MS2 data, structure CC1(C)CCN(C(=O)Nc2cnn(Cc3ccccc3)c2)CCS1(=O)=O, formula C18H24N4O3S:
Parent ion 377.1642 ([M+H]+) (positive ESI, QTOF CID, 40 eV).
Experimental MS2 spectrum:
91.0550 <100>, 104.0171 <6>, 122.0285 <17>, 178.0901 <5>, 200.0823 <4>
CCS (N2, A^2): 195.4
